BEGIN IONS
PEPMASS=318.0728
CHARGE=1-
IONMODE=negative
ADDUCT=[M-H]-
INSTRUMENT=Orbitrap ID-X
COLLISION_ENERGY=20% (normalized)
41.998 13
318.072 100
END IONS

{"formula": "C14H13N3O6", "diagnostic_ions": "41.998 = cyanate", "name": "S.pombe lumazine synthase-IN-1", "smiles": "COc1ccc(C=Cc2[nH]c(=O)[nH]c(=O)c2[N+](=O)[O-])cc1OC"}
